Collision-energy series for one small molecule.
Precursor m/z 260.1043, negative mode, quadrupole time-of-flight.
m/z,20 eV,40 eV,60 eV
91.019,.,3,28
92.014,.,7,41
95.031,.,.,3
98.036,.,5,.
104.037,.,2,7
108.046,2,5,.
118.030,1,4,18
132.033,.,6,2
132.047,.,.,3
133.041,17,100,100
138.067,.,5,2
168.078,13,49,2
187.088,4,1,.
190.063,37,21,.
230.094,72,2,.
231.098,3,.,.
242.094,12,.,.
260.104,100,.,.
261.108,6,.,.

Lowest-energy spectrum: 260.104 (C13H14N3O3-) on top. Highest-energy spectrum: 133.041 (C7H5N2O-) on top.
Which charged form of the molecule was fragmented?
[M-H]-
Which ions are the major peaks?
242.094 C13H12N3O2-, 230.094 C12H12N3O2-, 190.063 C9H8N3O2-, 168.078 C7H10N3O2-, 133.041 C7H5N2O-, 91.019 C6H3O-
Which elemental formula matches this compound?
C13H15N3O3
Top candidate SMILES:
Oc1cccc(-c2noc(CNC3CCOC3)n2)c1
Title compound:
3-(5-{[(oxolan-3-yl)amino]methyl}-1,2,4-oxadiazol-3-yl)phenol
